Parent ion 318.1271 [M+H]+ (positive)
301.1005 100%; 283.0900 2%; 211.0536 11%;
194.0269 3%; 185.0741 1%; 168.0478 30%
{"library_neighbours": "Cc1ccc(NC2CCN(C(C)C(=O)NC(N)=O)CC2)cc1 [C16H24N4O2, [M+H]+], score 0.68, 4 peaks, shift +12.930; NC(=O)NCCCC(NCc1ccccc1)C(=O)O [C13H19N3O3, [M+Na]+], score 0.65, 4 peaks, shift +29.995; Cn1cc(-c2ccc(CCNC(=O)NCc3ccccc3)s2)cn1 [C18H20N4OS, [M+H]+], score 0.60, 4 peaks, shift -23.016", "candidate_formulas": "C16H19N3O2S (+0.1 ppm), C8H21ClFN7OS (-0.8 ppm), C15H21ClFNO3 (+1.3 ppm), C13H20FN3O3S (-3.5 ppm); 24 CHNOPSFCl formulas within 5 ppm", "formula": "C16H19N3O2S", "smiles": "CCc1c(C)sc(NC(=O)Nc2ccc(C)cc2)c1C(N)=O", "instrument": "Orbitrap ID-X", "collision_energy": "20% (normalized)"}
